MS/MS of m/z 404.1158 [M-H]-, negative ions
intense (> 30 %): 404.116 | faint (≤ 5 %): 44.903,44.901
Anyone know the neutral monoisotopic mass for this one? 405.1244. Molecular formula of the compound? C23H20ClN3O2. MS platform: Orbitrap ID-X. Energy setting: 20% (normalized).
